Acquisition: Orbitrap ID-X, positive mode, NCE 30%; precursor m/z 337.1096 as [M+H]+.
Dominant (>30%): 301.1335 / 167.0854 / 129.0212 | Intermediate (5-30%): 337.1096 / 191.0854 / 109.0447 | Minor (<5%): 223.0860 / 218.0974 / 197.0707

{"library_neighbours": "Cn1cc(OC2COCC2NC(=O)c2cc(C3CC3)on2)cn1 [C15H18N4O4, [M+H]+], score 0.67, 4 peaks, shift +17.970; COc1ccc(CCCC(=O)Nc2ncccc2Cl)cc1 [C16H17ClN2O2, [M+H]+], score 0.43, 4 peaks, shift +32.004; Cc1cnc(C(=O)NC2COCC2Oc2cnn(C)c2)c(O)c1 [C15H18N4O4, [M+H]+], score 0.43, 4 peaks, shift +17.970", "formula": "C20H17ClN2O", "neutral_losses": "ClH (hydrogen chloride) to 301.1335", "smiles": "O=C(CC(c1ccccc1)c1ccccc1)Nc1cccnc1Cl"}
